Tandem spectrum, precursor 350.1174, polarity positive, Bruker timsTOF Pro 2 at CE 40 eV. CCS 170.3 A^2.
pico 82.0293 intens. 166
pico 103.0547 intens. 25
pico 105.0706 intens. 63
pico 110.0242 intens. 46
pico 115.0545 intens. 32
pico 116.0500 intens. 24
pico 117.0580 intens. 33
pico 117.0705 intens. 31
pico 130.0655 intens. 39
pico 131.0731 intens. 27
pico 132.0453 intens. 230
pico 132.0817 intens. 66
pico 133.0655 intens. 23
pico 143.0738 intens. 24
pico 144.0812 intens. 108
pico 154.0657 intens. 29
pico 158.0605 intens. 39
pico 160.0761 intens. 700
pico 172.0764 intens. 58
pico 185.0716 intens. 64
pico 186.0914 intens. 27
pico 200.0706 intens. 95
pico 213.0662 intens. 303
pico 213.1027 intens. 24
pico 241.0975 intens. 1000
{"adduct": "[M+H]+", "neutral_mass": "349.1096", "formula": "C16H19N3O4S", "groups": "amide; sulfonamide; benzene ring", "smiles": "Cc1cc(C(=O)N2CCCc3ccc(S(=O)(=O)N(C)C)cc32)on1"}
